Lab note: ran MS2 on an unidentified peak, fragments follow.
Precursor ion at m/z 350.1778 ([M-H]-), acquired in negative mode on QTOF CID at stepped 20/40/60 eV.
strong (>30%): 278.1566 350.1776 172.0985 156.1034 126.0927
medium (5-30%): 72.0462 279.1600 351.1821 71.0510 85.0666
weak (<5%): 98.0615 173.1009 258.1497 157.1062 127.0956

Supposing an [M-H]- ion, M works out to 350.1778 + 1.0073 = 351.1851 Da.
Taking C19H26FNO4 from the 34 candidates at 10 ppm (+1.4 ppm error, RDBE 7).
Product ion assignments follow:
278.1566 C16H21FNO2-, loss of C3H4O2
172.0985 C8H14NO3-, loss of C11H11FO
156.1034 C8H14NO2-, loss of C11H11FO2
126.0927 C7H12NO-, loss of C12H13FO3
85.0666 C5H9O-, loss of C14H16FNO3
72.0462 C3H6NO-, loss of C16H19FO3
71.0510 C4H7O-, loss of C15H18FNO3
Taken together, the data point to CC(CCc1ccccc1F)C(=O)N(CCC(=O)O)C1CCOCC1 (C19H26FNO4).
